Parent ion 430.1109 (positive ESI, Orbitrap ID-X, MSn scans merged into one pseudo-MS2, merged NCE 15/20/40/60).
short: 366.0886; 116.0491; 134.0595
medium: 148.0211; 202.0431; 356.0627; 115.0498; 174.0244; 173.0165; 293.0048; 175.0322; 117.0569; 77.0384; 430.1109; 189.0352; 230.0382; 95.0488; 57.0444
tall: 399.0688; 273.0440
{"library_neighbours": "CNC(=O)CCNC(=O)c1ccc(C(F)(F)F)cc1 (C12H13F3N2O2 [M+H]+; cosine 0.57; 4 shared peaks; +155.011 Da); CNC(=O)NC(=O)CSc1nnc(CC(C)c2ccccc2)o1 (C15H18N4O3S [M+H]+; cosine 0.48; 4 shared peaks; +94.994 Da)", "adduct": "[M+H]+", "neutral_mass": "429.1042", "formula": "C18H19N7O2S2", "precursor_ion": "C18H20N7O2S2+", "fragments": "399.0688 C17H15N6O2S2+, 273.0440 C12H9N4O2S+, 202.0431 C10H8N3S+", "diagnostic_ions": "77.0384 = phenyl", "groups": "amide, imide, urea, thioether, benzene ring", "smiles": "CNC(=O)NC(=O)CSc1nnc(CSc2ccc(C)nn2)n1-c1ccccc1"}
